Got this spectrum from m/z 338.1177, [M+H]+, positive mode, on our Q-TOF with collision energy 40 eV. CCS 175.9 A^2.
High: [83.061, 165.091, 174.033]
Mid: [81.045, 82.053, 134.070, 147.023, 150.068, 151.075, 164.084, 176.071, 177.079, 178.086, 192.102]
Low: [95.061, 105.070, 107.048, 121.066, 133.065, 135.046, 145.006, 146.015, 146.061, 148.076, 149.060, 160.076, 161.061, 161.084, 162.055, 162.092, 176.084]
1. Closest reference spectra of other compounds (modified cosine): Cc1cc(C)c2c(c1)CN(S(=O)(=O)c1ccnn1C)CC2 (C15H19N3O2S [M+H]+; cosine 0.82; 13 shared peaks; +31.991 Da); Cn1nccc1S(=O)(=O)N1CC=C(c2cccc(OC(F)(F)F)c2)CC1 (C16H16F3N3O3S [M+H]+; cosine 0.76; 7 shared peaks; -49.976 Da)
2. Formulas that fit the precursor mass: C11H22ClF2NO6 (+0.2 ppm), C15H19N3O4S (+2.4 ppm), C11H23F3NO3PS (+4.7 ppm), C13H16FN7OS (-5.0 ppm), C21H14F3N (+7.7 ppm); 70 CHNOPSFCl formulas within 10 ppm
3. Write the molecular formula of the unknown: C15H19N3O4S
4. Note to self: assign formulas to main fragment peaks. 174.033 C5H8N3O2S+; 165.091 C10H13O2+; 83.061 C4H7N2+
5. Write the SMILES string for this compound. COc1cc2c(cc1OC)CN(S(=O)(=O)c1ccnn1C)CC2
